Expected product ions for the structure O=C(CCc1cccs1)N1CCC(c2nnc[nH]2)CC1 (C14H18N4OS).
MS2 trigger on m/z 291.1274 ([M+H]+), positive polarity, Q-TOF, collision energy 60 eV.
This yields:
(70.041 4) "C2H4N3+",
(82.041 11) "C3H4N3+",
(82.066 16) "C5H8N+",
(92.050 5) "C6H6N+",
(96.056 13) "C4H6N3+",
(97.011 100) "C5H5S+",
(108.056 22) "C5H6N3+",
(110.072 21) "C5H8N3+",
(124.088 8) "C6H10N3+",
(136.088 24) "C7H10N3+",
(151.099 37) "C7H11N4+",
(153.114 16) "C7H13N4+"
